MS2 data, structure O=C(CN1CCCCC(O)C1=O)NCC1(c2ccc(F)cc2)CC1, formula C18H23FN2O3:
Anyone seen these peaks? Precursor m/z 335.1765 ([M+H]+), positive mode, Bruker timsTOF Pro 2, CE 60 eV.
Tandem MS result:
msms = {
    67.0542: 18,
    70.0656: 40,
    85.0649: 70,
    86.0967: 7,
    96.0814: 17,
    101.0393: 15,
    109.0449: 28,
    114.0920: 100,
    121.0449: 24,
    134.0512: 3,
    142.0860: 9
}
